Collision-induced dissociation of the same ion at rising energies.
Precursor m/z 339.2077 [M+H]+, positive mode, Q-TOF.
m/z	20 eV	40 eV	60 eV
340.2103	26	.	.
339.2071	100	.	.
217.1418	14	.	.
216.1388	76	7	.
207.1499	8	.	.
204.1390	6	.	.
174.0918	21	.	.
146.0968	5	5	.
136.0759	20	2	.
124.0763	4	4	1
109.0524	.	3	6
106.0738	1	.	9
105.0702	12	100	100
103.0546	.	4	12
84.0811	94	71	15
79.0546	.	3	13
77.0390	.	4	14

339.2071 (C21H27N2O2+) rules the low-energy spectrum, and 105.0702 (C8H9+) rules the high-energy one.
Annotate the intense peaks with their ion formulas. 216.1388 C14H18NO+, 174.0918 C11H12NO+, 136.0759 C8H10NO+, 105.0702 C8H9+, 103.0546 C8H7+, 84.0811 C5H10N+, 79.0546 C6H7+, 77.0390 C6H5+. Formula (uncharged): C21H26N2O2. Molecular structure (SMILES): N1(C(=O)C(C)c2ccccc2)CCC(Nc2ccccc2OC)CC1. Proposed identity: 1-{4-[(2-methoxyphenyl)amino]piperidin-1-yl}-2-phenylpropan-1-one.
